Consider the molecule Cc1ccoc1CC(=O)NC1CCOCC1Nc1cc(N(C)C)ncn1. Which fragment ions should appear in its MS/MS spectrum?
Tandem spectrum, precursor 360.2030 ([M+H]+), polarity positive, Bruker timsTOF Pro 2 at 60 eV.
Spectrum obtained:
<peaks>
- (83.0501 27) <C5H7O+>
- (95.0500 100) <C6H7O+>
- (95.0613 72) <C5H7N2+>
- (139.0985 89) <C6H11N4+>
- (151.0986 52) <C7H11N4+>
- (163.0986 65) <C8H11N4+>
- (165.1140 60) <C8H13N4+>
- (176.1066 34) <C11H14NO+>
- (189.1140 28) <C10H13N4+>
- (191.1299 68) <C10H15N4+>
- (193.1090 16) <C9H13N4O+>
- (221.1403 20) <C11H17N4O+>
</peaks>
